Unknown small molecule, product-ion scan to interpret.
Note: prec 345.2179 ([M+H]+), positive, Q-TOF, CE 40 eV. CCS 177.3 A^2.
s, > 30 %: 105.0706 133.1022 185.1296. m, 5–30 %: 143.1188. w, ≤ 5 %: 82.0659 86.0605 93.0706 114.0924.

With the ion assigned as [M+H]+, the free molecule has mass 345.2179 - 1.0073 = 344.2106.
Taking C20H28N2O3 from the 27 candidates at 10 ppm (+1.8 ppm error, RDBE 8).
Breaking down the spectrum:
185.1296 C9H17N2O2+, loss of C11H12O
143.1188 C7H15N2O+, loss of C13H14O2
133.1022 C10H13+, loss of C10H16N2O3
86.0605 C4H8NO+, loss of C16H21NO2
82.0659 C5H8N+, loss of C15H21NO3
Parts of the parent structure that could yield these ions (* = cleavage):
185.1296 *N1CCC2OCCN(C(C)=O)C2C1
143.1188 *N1CCC2OCCN(*)C2C1
133.1022 *C(C)(C)c1ccccc1C
86.0605 *CCN(*)C(C)=O
The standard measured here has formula C20H28N2O3 and structure CC(=O)N1CCOC2CCN(C(=O)C(C)(C)c3ccccc3C)CC21.
